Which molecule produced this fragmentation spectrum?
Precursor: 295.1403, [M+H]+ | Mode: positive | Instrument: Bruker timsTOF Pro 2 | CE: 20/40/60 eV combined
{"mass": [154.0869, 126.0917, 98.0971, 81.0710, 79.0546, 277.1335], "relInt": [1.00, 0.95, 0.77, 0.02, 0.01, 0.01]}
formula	C13H18N4O4
smiles	C1CCCCC(=O)N1CC(=O)Nc1ccn(CC(=O)O)n1
